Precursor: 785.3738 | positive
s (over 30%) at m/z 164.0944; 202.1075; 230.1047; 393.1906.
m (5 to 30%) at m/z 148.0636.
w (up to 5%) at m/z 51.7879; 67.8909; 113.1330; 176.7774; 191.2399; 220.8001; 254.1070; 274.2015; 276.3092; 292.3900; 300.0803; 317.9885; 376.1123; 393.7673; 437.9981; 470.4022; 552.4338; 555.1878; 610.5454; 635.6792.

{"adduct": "[2M+H]+", "formula": "C18H20N10O", "precursor_ion": "C36H41N20O2+", "smiles": "CN(C)c1cnc(-c2noc(C3CCN(c4ccc5nncn5n4)CC3)n2)cn1", "instrument": "Bruker timsTOF Pro 2", "collision_energy": "60 eV", "ccs": "264.2"}
